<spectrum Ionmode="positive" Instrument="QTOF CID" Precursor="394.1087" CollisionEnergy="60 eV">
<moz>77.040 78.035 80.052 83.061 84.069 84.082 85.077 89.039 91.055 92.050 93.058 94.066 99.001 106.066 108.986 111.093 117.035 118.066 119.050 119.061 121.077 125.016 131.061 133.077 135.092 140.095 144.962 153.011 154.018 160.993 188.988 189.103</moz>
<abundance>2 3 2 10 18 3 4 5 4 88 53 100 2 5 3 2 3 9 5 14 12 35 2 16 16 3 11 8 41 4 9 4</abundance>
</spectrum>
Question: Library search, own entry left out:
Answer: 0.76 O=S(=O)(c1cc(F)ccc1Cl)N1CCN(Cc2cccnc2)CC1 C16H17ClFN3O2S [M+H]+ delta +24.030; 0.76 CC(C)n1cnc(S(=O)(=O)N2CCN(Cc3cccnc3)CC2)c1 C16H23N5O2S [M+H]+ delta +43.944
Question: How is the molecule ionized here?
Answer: [M+H]+
Question: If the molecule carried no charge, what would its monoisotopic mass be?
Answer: 393.1011
Question: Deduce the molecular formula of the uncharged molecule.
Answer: C19H21Cl2N3O2
Question: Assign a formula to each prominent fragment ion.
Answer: 125.016 C7H6Cl+; 94.066 C6H8N+; 93.058 C6H7N+; 92.050 C6H6N+; 84.069 C4H8N2+
Question: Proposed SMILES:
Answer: CC(Oc1cccc(Cl)c1Cl)C(=O)N1CCN(Cc2cccnc2)CC1
